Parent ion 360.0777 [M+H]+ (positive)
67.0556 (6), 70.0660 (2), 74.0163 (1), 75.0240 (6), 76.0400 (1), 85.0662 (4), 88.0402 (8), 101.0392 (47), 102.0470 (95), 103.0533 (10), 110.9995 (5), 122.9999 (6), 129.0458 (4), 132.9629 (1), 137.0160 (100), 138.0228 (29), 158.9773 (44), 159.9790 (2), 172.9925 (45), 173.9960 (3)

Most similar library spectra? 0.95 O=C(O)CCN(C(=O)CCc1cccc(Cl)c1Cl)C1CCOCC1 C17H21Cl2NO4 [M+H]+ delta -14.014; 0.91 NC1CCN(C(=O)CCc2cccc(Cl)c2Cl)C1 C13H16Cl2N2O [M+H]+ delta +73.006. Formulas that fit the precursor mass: C11H12F2N7O3P (-0.9 ppm), C16H19Cl2NO4 (+3.6 ppm), C17H17ClF3NS (-5.0 ppm); 122 CHNOPSFCl formulas within 10 ppm. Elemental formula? C16H19Cl2NO4. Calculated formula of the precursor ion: C16H20Cl2NO4+. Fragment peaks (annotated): 172.9925 C8H7Cl2+, 158.9773 C7H5Cl2+, 137.0160 C8H6Cl+, 122.9999 C7H4Cl+, 102.0470 C8H6+, 101.0392 C8H5+, 88.0402 C3H6NO2+, 75.0240 C6H3+. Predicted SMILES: O=C(O)CN(C(=O)CCc1cccc(Cl)c1Cl)C1CCOCC1. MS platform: Bruker timsTOF Pro 2. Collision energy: 60 eV.
